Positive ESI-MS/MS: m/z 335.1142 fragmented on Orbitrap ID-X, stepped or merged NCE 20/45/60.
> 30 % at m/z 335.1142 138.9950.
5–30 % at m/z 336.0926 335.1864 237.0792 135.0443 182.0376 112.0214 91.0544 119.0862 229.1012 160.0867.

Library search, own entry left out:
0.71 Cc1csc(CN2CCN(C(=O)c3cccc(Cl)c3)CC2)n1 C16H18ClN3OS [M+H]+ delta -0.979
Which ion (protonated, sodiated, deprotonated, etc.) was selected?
[M+Na]+
Proposed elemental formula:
C13H20N4O3S
Write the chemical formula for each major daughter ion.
237.0792 C8H14N4NaOS+; 135.0443 C8H7O2+; 112.0214 C5H6NS+
SMILES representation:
Cc1nnc(CN2CCOC(C(=O)N3CCSCC3)C2)o1
